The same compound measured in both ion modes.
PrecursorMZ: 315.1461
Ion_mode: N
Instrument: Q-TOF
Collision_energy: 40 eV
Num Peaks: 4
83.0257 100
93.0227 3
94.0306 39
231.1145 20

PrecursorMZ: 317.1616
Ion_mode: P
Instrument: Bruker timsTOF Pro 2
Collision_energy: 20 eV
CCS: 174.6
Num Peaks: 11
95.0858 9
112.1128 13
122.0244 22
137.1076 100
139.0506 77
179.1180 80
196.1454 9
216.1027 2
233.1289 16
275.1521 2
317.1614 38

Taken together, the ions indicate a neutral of 316.1534 from 315.1461 as [M-H]-, 316.1543 from 317.1616 as [M+H]+.
Q: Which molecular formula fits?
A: C16H20N4O3
Q: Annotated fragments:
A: from the [M-H]- precursor, 231.1145 C13H15N2O2-, 94.0306 C5H4NO-, 83.0257 C3H3N2O-
Q: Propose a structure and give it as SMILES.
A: c1(C(=O)NC2(c3noc(C)n3)CCCCCC2)ccc(O)nc1
